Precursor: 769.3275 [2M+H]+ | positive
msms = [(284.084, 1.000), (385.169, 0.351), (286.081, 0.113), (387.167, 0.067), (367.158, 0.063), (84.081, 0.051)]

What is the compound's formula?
C22H25ClN2O2
Which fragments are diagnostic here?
84.081 = tetrahydropyridinium (piperidine type)
Which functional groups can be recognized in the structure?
amide; alcohol; aniline nitrogen; benzene ring; piperidine; aryl chloride
Compound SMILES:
O=C(c1cccc(NC2CC(c3ccccc3Cl)C2)c1)N1CCCC(O)C1
What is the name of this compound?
1-(3-{[3-(2-chlorophenyl)cyclobutyl]amino}benzoyl)piperidin-3-ol
Which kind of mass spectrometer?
Bruker timsTOF Pro 2
CE:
60 eV
Collision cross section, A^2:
266.8
